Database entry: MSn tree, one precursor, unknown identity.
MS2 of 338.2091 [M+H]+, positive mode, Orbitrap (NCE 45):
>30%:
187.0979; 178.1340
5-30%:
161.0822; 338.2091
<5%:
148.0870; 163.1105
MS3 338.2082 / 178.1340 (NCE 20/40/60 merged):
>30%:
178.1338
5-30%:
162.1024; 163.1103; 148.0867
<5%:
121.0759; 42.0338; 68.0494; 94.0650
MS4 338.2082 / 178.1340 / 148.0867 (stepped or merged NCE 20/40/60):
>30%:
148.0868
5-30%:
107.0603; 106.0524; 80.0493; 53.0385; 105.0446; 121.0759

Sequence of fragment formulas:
C18H24N7+, minus C8H8N4 gives C10H16N3+, minus C2H6 gives C8H10N3+
Molecular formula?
C18H23N7
What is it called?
5-ethyl-2,4-dimethyl-6-(4-{pyrazolo[1,5-a]pyrimidin-5-yl}piperazin-1-yl)pyrimidine
Annotation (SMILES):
CCc1c(C)nc(C)nc1N1CCN(c2ccn3nccc3n2)CC1
